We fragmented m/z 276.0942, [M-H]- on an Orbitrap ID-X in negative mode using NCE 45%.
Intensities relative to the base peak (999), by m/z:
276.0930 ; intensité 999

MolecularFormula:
C17H12FN3
What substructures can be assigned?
nitrile; benzene ring; indole; aryl fluoride
Can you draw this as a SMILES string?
N#Cc1c(N)[nH]c2cc(C=Cc3cccc(F)c3)ccc12
